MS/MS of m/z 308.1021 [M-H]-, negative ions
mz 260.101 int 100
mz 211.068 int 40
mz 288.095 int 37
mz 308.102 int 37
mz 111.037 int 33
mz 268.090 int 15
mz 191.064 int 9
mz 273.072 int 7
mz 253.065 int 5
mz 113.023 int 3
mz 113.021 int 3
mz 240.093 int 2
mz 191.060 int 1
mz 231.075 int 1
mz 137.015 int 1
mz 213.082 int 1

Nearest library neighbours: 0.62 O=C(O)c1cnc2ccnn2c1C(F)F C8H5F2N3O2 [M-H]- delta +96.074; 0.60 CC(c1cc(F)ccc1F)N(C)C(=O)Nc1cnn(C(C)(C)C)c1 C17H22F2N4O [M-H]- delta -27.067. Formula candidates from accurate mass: C7H16ClF4N7 (+0.6 ppm), C15H14F3N3O (+1.6 ppm), C12H16ClN7O (-3.6 ppm), C14H19ClF3NO (-4.4 ppm), C11H20ClF4NO2 (-8.1 ppm); 40 CHNOPSFCl formulas within 10 ppm. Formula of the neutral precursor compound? C15H14F3N3O. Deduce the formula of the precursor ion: C15H13F3N3O-. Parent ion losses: FH (hydrogen fluoride) to 288.095. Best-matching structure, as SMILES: CC(c1cc(F)ccc1F)N(C)C(=O)Nc1ccncc1F. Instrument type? Bruker timsTOF Pro 2. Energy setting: 20 eV. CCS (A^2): 168.7.
